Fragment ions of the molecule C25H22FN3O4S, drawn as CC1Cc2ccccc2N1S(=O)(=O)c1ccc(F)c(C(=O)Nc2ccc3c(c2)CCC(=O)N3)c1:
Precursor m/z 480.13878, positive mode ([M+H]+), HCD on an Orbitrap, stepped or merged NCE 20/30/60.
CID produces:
Major [> 30 %]: 133.08826 / 132.08036
Moderate [5–30 %]: 118.06466 / 91.05386 / 117.05692 / 283.08768 / 123.02351
